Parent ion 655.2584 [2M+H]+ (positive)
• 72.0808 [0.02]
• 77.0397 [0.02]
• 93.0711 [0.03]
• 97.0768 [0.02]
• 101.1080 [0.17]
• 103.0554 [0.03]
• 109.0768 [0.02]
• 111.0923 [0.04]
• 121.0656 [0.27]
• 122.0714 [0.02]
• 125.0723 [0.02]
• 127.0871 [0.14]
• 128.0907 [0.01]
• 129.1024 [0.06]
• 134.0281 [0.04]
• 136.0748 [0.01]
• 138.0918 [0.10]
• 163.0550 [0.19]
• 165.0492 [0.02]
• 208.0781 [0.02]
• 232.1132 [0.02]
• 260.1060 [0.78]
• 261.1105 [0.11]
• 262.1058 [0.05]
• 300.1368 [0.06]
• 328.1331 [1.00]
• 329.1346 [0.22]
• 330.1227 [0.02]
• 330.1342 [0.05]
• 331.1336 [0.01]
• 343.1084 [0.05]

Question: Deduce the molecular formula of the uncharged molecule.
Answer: C14H21N3O4S
Question: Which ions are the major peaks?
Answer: 260.1060 C10H18N3O3S+, 138.0918 C8H12NO+, 127.0871 C6H11N2O+, 121.0656 C8H9O+, 101.1080 C5H13N2+
Question: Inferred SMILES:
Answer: CCC1C(=O)NCCN1S(=O)(=O)N1CCCC1c1ccco1
Question: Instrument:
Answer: Bruker timsTOF Pro 2
Question: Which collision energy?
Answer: stepped 20/40/60 eV
Question: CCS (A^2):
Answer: 238.7
